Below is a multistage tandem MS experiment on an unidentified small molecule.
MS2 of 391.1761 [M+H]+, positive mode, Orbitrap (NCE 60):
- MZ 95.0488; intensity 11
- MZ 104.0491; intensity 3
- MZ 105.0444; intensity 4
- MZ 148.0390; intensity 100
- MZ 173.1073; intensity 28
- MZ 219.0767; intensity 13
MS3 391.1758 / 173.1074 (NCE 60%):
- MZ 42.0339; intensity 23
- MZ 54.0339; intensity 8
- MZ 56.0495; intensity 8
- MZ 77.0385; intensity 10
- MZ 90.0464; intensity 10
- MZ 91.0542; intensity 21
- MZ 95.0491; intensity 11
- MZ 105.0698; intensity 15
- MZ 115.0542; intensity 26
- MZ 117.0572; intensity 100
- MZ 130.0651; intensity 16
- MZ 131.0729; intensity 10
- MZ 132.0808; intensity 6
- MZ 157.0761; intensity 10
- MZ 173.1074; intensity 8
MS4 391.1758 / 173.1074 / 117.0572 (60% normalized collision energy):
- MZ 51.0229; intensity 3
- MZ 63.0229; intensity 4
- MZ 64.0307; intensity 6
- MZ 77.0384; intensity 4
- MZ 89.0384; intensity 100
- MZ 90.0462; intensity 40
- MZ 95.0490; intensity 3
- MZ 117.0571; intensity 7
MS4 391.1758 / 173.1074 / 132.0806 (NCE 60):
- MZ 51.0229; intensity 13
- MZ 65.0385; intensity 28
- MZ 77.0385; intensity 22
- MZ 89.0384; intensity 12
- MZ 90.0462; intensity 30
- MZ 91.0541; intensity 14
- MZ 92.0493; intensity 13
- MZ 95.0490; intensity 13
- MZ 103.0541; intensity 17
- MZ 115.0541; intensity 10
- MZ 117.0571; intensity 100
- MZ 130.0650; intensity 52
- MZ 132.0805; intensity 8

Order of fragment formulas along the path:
C22H23N4O3+, minus C11H10N2O3 gives C11H13N2+, minus C2H3N gives C9H10N+
1. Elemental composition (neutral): C22H22N4O3
2. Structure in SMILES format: Cc1nn(CCNC(=O)Cn2c(=O)oc3ccccc32)c(C)c1-c1ccccc1
